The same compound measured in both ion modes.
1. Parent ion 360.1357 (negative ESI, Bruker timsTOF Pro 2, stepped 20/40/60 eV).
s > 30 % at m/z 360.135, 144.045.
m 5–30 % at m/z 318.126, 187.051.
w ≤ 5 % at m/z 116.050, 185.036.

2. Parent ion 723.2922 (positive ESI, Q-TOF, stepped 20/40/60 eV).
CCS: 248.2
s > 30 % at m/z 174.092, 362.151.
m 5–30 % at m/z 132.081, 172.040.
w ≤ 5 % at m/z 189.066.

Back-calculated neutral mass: 361.1430 from 360.1357 as [M-H]-; 361.1425 from 723.2922 as [2M+H]+.
Q: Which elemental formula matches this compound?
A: C21H19N3O3
Q: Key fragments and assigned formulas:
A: from the [M-H]- precursor, 318.126 C19H16N3O2-, 187.051 C10H7N2O2-, 144.045 C9H6NO-
Q: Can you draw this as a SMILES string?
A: CC(=O)N1CCC(NC(=O)c2c[nH]c(=O)c3ccccc23)c2ccccc21
